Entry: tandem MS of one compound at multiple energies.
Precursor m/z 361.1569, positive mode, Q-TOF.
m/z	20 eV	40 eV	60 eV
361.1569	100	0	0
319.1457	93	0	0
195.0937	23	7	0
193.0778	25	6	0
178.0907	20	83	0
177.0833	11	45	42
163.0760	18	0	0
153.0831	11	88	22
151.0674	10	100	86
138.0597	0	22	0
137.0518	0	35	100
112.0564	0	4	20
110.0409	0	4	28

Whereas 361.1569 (C19H22FN2O4+) is the most intense fragment under gentle conditions, 137.0518 (C7H6FN2+) prevails under harsh ones.
Precursor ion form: [M+H]+. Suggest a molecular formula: C19H21FN2O4. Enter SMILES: COc1ccc(OCC(O)CN2CCC(=O)Nc3cc(F)ccc32)cc1.
